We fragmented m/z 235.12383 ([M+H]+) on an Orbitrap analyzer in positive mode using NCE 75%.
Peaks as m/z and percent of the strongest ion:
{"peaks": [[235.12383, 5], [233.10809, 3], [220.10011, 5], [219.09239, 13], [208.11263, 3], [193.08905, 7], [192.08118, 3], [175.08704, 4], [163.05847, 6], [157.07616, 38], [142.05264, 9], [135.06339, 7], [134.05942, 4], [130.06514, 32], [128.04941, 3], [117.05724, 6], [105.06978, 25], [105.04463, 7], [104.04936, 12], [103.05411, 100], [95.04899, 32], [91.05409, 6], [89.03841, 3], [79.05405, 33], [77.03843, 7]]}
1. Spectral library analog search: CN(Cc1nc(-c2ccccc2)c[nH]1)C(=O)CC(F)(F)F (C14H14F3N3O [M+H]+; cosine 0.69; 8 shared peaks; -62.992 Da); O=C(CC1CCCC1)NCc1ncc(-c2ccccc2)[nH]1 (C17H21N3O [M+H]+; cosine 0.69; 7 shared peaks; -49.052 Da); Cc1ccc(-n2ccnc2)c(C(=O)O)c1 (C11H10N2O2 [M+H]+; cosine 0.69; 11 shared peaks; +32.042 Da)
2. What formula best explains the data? C16H14N2
3. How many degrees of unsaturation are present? 11
4. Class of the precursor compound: Organoheterocyclic compounds > Diazanaphthalenes > Benzodiazines
5. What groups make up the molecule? benzene ring
6. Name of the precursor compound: 6,7-Dimethyl-2-phenylquinoxaline
7. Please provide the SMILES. Cc1cc2ncc(-c3ccccc3)nc2cc1C
